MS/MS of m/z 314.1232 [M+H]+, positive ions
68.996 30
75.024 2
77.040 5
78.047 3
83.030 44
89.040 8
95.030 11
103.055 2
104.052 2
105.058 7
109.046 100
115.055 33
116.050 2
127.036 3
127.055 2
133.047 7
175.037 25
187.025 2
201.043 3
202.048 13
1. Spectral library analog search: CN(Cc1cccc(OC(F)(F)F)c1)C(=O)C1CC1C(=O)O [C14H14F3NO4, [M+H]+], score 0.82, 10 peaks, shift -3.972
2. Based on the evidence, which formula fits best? C13H14F3N5O
3. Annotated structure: Cn1nnnc1CNC1(c2cccc(OC(F)(F)F)c2)CC1
4. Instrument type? Bruker timsTOF Pro 2
5. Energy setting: 60 eV
6. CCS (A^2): 171.8
